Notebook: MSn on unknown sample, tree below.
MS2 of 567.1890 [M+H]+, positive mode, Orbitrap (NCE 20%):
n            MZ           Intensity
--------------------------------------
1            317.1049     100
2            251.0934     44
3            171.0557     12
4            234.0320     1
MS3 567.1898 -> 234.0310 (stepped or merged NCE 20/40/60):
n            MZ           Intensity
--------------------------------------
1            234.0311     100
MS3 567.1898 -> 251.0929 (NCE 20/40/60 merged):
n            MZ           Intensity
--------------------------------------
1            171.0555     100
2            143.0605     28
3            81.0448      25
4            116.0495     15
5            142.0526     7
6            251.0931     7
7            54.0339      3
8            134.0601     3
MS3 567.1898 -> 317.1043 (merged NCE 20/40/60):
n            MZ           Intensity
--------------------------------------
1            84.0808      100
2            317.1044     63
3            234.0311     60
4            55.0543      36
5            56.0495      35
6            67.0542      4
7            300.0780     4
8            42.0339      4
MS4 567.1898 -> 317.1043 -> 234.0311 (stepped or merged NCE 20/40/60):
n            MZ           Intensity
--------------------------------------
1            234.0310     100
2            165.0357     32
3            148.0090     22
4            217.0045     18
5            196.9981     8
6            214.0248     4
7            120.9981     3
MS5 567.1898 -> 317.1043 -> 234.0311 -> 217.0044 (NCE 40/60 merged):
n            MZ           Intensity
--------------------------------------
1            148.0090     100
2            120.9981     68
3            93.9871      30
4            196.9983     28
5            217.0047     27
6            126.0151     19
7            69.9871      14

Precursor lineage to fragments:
C27H26F3N8OS+ -(C19H19N5O)-> C8H7F3N3S+
C27H26F3N8OS+ -(C13H15F3N4S)-> C14H11N4O+
C27H26F3N8OS+ -(C14H10N4O)-> C13H16F3N4S+ -(C5H9N)-> C8H7F3N3S+ -(H3N)-> C8H4F3N2S+
MolecularFormula:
C27H25F3N8OS
What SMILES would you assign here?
C(c1cn[nH]c1)n1c(C#N)cc2cc(CN3CCC(Nc4ncnc5sc(CC(F)(F)F)cc45)CC3)c(O)cc21
